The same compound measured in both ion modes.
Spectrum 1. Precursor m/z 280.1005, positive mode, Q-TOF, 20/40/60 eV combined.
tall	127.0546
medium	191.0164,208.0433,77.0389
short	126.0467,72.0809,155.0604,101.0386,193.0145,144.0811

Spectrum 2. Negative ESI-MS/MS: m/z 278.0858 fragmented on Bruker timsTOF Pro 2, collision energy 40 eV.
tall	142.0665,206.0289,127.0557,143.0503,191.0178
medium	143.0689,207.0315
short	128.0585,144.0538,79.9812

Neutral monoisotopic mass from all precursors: 279.0932 from 280.1005 as [M+H]+, 279.0931 from 278.0858 as [M-H]-.
Formula:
C14H17NO3S
Major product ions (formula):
from the [M+H]+ precursor, 208.0433 C10H10NO2S+, 191.0164 C10H7O2S+, 127.0546 C10H7+, 126.0467 C10H6+, 77.0389 C6H5+
Proposed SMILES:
CCC(CO)NS(=O)(=O)c1ccc2ccccc2c1
